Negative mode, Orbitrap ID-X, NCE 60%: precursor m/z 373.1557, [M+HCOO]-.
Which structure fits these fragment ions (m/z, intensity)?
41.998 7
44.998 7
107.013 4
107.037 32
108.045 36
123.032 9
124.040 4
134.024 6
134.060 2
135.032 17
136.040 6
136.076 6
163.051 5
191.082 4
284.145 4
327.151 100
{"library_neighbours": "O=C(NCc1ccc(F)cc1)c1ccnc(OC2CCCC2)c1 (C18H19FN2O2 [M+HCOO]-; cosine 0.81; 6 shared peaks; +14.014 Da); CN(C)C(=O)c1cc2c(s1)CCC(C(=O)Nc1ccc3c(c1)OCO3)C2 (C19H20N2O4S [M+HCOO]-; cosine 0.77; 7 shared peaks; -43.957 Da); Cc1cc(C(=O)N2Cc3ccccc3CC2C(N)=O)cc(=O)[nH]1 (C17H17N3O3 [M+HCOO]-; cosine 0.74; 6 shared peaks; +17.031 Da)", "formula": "C19H21FN2O2", "smiles": "Cc1cc(=O)[nH]cc1C(=O)N1CCCC(c2ccc(F)cc2)CC1"}
